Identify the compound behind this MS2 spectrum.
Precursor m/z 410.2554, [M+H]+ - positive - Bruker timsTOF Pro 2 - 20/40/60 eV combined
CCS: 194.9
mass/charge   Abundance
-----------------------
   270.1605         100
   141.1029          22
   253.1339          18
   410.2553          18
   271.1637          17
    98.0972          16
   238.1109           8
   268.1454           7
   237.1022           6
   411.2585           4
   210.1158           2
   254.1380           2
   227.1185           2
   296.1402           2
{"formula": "C23H31N5O2", "smiles": "COc1ccccc1-c1ccnc(C2CCN(C(=O)NC3CCCCNC3)CC2)n1"}
